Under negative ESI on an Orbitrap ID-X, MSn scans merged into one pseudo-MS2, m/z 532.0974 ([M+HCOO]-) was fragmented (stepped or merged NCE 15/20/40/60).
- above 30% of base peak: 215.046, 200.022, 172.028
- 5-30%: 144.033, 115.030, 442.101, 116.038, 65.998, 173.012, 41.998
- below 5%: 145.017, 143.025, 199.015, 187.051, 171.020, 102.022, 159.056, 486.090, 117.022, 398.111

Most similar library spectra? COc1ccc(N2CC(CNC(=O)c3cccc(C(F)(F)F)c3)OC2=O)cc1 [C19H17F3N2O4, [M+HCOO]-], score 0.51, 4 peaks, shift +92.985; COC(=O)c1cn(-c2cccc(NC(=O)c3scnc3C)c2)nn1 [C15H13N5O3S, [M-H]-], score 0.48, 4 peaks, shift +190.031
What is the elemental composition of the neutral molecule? C23H16F3N3O6
Which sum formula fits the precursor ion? C24H17F3N3O8-
Which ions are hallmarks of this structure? 41.998 = cyanate
Structure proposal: Cn1c(=O)oc2cc(-n3cc(C(=O)O)c(=O)n(C4CCc5c4cccc5C(F)(F)F)c3=O)ccc21
Substance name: Fulacimstat
